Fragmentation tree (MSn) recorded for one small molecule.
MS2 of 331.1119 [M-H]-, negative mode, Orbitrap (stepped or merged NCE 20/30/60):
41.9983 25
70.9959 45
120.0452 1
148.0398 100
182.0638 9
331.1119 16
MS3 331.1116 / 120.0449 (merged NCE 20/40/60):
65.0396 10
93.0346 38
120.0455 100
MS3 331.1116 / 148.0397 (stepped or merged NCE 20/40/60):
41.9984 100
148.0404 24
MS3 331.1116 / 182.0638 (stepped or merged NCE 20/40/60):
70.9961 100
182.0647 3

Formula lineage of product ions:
C17H19N2O3S-, minus C10H13NO2S gives C7H6NO-
C17H19N2O3S-, minus C9H13NOS gives C8H6NO2-
C17H19N2O3S-, minus C8H7NO2 gives C9H12NOS-
{"formula": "C17H20N2O3S", "smiles": "Cc1nc(C2CCCOC2)sc1C(=O)NCc1cccc(O)c1"}
